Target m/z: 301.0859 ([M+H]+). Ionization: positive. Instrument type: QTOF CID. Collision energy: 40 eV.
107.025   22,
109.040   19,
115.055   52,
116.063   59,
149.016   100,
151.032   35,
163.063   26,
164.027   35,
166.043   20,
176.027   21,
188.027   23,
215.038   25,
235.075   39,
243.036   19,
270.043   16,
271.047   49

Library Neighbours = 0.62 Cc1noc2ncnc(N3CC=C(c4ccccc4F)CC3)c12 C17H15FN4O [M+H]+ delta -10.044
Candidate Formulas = C8H12F4N6S (+2.0 ppm), C15H13ClN4O (+2.8 ppm), C8H15F2N4O4P (-4.2 ppm), C11H17N4O2PS (-7.9 ppm), C8H10ClFN10 (+7.9 ppm); 57 CHNOPSFCl formulas within 10 ppm
Formula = C15H13ClN4O
Precursor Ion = C15H14ClN4O+
Fragments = 270.043 C14H9ClN3O+, 166.043 C9H9ClN+, 164.027 C9H7ClN+, 151.032 C9H8Cl+, 149.016 C9H6Cl+, 116.063 C9H8+, 115.055 C9H7+
Rdbe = 11
Smiles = Cc1noc2ncnc(N3CCc4cc(Cl)ccc4C3)c12
Name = 6-chloro-2-{3-methyl-[1,2]oxazolo[5,4-d]pyrimidin-4-yl}-1,2,3,4-tetrahydroisoquinoline
